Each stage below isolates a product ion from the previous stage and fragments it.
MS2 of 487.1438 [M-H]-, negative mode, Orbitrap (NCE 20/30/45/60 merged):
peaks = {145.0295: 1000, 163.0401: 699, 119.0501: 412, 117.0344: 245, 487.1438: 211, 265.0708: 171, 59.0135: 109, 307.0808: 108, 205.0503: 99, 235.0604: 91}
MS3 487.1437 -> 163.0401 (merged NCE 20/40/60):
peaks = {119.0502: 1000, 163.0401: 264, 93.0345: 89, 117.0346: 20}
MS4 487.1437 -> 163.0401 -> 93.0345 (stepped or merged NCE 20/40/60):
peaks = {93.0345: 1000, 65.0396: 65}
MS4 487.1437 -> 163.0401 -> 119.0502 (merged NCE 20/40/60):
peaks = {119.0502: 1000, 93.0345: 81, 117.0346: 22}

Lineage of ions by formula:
C21H27O13- -(C12H20O10)-> C9H7O3- -(C3H2O2)-> C6H5O-
C21H27O13- -(C12H20O10)-> C9H7O3- -(CO2)-> C8H7O-
Composition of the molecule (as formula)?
C21H28O13
Assign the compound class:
Hydroxycinnamic acids and derivatives
Which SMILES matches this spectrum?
O=C(C=Cc1ccc(O)cc1)OCC1OC(OC2(CO)OC(CO)C(O)C2O)C(O)C(O)C1O
So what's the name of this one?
alpha-D-Glucopyranoside, beta-L-fructofuranosyl 6-O-[(2E)-3-(4-hydroxyphenyl)-1-oxo-2-propen-1-yl]-
